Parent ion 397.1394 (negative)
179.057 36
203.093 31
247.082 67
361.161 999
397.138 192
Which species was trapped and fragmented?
[M+Cl]-
exact_mass_neutral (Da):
362.1703
What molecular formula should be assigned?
C16H22N6O4
Identify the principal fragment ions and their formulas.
361.161 C16H21N6O4-, 179.057 C7H7N4O2-
Which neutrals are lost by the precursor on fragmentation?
ClH (hydrogen chloride) to 361.161
Which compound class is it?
Amino acids, peptides, and analogues
npclassifier:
Amino acids and Peptides; Small peptides
Structure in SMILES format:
NC(=O)C1CCCN1C(=O)C(Cc1cnc[nH]1)NC(=O)C1CCC(=O)N1
Annotated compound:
protirelin
Primary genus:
Homo
Instrument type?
Orbitrap ID-X
Which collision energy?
NCE 15
